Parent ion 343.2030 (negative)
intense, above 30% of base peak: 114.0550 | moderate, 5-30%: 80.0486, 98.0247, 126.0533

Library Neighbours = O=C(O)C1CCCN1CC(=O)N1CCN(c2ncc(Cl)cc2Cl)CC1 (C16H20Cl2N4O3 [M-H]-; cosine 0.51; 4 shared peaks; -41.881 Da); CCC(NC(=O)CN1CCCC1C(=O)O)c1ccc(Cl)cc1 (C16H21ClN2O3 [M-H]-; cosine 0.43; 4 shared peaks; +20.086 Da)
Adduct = [M-H]-
Candidate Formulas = C20H28N2O3 (+0.8 ppm), C17H29FN2O4 (-2.5 ppm), C15H28F4N2O2 (+4.6 ppm), C16H24N8O (+8.6 ppm); 27 CHNOPSFCl formulas within 10 ppm
Formula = C20H28N2O3
Precursor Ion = C20H27N2O3-
Smiles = O=C(CN1CCCC1C(=O)O)NCC1(c2ccccc2)CCCCC1
Instrument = Bruker timsTOF Pro 2
Collision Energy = 60 eV
Ccs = 266.4
